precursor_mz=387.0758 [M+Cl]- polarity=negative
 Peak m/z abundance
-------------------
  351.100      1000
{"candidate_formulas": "C15H12F4N6 (+1.3 ppm), C14H19F3N2O3S (-1.3 ppm), C14H22ClF5S (+3.7 ppm), C18H21ClO5 (-3.8 ppm); 47 CHNOPSFCl formulas within 5 ppm", "formula": "C14H19F3N2O3S", "fragments": "351.100 C14H18F3N2O3S-", "neutral_losses": "ClH (hydrogen chloride) to 351.100", "smiles": "C(C(=O)Nc1ccc(S(=O)(=O)N(C)CCCC)cc1)C(F)(F)F", "instrument": "Orbitrap ID-X", "collision_energy": "NCE 20"}
